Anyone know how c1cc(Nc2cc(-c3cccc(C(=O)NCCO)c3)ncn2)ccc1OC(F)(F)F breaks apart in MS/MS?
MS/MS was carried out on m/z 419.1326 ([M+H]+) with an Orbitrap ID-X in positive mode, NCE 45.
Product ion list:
peak_mz = [292.088,330.085,358.080]
relInt = [7,100,41]
annotation = ["C17H11FN3O+","C17H11F3N3O+","C18H11F3N3O2+"]
